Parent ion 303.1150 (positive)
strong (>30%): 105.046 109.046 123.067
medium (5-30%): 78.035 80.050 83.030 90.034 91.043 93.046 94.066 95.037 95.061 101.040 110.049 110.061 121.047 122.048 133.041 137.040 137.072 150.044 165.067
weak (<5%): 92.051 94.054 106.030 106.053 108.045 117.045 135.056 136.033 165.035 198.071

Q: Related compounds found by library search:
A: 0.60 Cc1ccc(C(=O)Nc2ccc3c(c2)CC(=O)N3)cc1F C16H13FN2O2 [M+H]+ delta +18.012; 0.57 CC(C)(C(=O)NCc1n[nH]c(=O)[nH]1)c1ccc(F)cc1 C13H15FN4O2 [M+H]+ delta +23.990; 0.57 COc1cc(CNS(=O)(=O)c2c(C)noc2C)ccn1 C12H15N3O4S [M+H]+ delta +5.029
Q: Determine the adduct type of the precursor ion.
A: [M+H]+
Q: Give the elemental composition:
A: C16H15FN2O3
Q: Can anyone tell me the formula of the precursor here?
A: C16H16FN2O3+
Q: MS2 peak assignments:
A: 137.040 C8H6FO+, 123.067 C7H9NO+, 109.046 C7H6F+, 95.037 C5H5NO+, 83.030 C5H4F+
Q: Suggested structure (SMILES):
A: COc1cc(CNC(=O)C2Cc3cc(F)ccc3O2)ccn1
Q: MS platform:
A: Bruker timsTOF Pro 2
Q: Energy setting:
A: 60 eV
